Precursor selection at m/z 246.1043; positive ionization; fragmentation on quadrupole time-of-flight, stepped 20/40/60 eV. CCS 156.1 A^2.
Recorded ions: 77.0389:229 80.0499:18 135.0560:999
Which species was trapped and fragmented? [M+H]+. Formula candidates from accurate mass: C13H12FN3O (+2.4 ppm), C8H18F2NO3P (-9.0 ppm), C9H18ClF2NO2 (-9.7 ppm); 14 CHNOPSFCl formulas within 10 ppm. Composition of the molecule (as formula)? C13H12FN3O. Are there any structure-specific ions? 77.0389 = phenyl. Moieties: amide, benzene ring, pyrazole, aryl fluoride. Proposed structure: O=C(Nc1cccc(F)c1)c1cc(C2CC2)[nH]n1. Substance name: 5-cyclopropyl-N-(3-fluorophenyl)-1H-pyrazole-3-carboxamide.
